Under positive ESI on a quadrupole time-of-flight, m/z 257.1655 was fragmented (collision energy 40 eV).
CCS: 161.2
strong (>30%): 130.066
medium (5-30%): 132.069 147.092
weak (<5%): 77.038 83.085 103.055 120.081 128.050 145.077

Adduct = [M+H]+
Formula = C16H20N2O
Smiles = Cc1[nH]c2ccccc2c1NC(=O)CCC1(C)CC1
